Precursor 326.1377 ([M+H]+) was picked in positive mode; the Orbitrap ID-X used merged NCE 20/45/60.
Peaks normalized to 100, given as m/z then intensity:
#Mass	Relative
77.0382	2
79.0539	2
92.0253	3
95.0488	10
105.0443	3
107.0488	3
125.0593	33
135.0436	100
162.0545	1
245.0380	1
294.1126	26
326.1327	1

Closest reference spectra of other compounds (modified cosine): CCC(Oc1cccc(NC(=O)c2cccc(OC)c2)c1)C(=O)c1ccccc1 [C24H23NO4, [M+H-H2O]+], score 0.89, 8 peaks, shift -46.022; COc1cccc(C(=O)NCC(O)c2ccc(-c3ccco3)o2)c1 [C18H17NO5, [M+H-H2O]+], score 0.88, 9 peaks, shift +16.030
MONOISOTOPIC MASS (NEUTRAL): 325.1314
Formula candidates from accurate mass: C20H20FNS (+1.2 ppm), C9H17F2N7O4 (-1.8 ppm), C10H18F3N7S (+2.4 ppm), C11H20F5NO4 (-2.5 ppm), C19H19NO4 (-3.0 ppm); 24 CHNOPSFCl formulas within 5 ppm
What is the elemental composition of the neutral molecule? C19H19NO4
Characteristic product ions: 135.0436 = methylenedioxybenzyl or methoxybenzoyl
Which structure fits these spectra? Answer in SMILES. COc1cccc(C(=O)NCC(OC)c2cc3ccccc3o2)c1
What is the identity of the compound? N-[2-(1-benzofuran-2-yl)-2-methoxyethyl]-3-methoxybenzamide
